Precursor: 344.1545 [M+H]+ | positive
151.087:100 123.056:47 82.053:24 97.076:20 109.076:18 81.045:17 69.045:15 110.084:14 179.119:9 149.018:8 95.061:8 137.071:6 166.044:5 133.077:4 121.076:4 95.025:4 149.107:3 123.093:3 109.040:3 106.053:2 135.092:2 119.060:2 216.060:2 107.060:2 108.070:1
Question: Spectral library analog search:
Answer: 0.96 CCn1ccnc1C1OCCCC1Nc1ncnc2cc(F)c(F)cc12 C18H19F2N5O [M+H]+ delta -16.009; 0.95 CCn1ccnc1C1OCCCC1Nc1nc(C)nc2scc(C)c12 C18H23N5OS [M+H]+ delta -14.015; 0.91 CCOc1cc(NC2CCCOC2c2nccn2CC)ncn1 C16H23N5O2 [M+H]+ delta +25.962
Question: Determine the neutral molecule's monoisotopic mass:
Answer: 343.1467
Question: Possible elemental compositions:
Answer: C17H27ClNO2P (+1.3 ppm), C17H21N5OS (+1.6 ppm), C21H23ClFN (-9.0 ppm), C15H31Cl2NOS (-9.1 ppm), C14H17N9O2 (-9.6 ppm); 50 CHNOPSFCl formulas within 10 ppm
Question: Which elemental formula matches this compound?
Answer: C17H21N5OS
Question: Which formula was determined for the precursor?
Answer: C17H22N5OS+
Question: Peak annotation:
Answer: 151.087 C8H11N2O+; 123.056 C6H7N2O+; 110.084 C6H10N2+; 109.076 C6H9N2+; 97.076 C5H9N2+; 82.053 C4H6N2+; 81.045 C4H5N2+; 69.045 C3H5N2+
Question: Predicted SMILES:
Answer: CCn1ccnc1C1OCCCC1Nc1ncnc2sc(C)cc12
Question: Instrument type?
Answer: Bruker timsTOF Pro 2
Question: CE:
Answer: 60 eV
Question: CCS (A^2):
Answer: 181.8
